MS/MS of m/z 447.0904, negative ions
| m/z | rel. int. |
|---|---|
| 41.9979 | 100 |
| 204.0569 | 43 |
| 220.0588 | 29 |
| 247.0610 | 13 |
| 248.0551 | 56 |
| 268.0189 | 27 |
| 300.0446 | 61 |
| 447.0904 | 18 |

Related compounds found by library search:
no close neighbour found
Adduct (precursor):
[M-H]-
Candidate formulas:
C19H19ClFN6O2P (-0.6 ppm), C20H21ClN4O4S (+1.1 ppm), C21H17ClN8S (-1.9 ppm); 179 CHNOPSFCl formulas within 5 ppm
Neutral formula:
C20H21ClN4O4S
Putative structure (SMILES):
COc1ccc(Cl)cc1S(=O)(=O)NC1(c2nc(-c3ccncc3)no2)CCCCC1
MS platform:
Orbitrap ID-X
Energy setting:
merged NCE 20/30/60
